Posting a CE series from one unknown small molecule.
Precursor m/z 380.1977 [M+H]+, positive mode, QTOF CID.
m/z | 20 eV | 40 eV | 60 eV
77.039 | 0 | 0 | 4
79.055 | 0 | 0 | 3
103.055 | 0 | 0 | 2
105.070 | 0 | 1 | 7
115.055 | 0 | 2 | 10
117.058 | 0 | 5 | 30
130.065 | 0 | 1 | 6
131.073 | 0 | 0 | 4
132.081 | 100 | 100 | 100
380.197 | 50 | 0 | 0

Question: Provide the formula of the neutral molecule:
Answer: C22H25N3O3
Question: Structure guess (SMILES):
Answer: C1Cc2ccccc2N1CC(=O)N1CCN(C(=O)c2cccc(OC)c2)CC1
